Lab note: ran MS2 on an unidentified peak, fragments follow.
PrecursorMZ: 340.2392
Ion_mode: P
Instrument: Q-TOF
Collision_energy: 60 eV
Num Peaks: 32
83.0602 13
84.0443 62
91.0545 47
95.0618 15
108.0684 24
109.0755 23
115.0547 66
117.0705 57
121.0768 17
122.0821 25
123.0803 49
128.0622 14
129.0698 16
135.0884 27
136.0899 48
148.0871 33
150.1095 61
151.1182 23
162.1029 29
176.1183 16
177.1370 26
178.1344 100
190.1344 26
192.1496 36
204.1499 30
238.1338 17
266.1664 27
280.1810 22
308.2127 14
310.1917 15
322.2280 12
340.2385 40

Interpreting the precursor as [M+H]+ gives M = 340.2392 - 1.0073, i.e. 339.2319 Da.
Entry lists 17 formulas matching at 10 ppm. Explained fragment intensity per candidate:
C18H30FN3O2 -0.8 ppm, 71%
C19H34NO2P -2.3 ppm, 69%
C21H29N3O +2.5 ppm, 84%
C14H26FN9 +7.1 ppm, 79%
C18H33N3OS -7.4 ppm, 63%
C14H26FN9 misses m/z 308.2127; C21H29N3O gets it as C20H26N3+.
Given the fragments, C21H29N3O is the most plausible formula (+2.5 ppm; RDBE 9).
Identify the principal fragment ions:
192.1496 C11H18N3+, loss of C10H12O
178.1344 C10H16N3+, loss of C11H14O
148.0871 C8H10N3+, loss of C13H20O
117.0705 C9H9+, loss of C12H21N3O
115.0547 C9H7+, loss of C12H23N3O
91.0545 C7H7+, loss of C14H23N3O; benzyl/tropylium
84.0443 C4H6NO+, loss of C17H24N2
For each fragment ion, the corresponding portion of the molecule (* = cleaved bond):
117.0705 *CCC(*)c1ccccc1
115.0547 *CCC(*)c1ccccc1
91.0545 *C(*)c1ccccc1
Hence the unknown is CCCCc1nc(C)cc(N2CCC(c3ccccc3)C(CO)C2)n1, corresponding to C21H29N3O.
